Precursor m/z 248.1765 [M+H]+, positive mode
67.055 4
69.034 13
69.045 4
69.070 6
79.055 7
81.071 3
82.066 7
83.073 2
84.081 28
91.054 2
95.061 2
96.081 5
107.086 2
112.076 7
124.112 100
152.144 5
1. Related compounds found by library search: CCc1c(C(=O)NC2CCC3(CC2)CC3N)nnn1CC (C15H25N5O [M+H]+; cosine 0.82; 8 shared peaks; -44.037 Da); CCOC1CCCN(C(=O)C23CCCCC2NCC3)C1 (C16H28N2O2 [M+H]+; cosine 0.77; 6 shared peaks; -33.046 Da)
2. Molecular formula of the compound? C14H21N3O
3. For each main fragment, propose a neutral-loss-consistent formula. 124.112 C8H14N+, 112.076 C6H10NO+, 96.081 C6H10N+, 84.081 C5H10N+, 82.066 C5H8N+, 79.055 C6H7+, 69.070 C5H9+, 69.034 C4H5O+
4. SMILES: CC(C(=O)N(C1CCCC1)C1CC1)n1ccnc1
5. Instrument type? Bruker timsTOF Pro 2
6. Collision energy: 40 eV
